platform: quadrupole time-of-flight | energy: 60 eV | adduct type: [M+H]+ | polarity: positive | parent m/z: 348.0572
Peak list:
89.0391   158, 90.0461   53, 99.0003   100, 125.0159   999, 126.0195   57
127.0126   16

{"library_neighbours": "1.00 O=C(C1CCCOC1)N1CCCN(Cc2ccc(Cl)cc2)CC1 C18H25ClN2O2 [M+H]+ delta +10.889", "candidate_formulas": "C16H14ClN3O2S (+1.1 ppm), C10H14F4N3O2PS (+5.4 ppm), C10H16Cl2F5NO2 (+6.0 ppm), C13H15ClF5NS (-10.0 ppm); 107 CHNOPSFCl formulas within 10 ppm", "formula": "C16H14ClN3O2S", "smiles": "CS(=O)(=O)c1ccc2ncnc(NCc3ccccc3Cl)c2c1"}
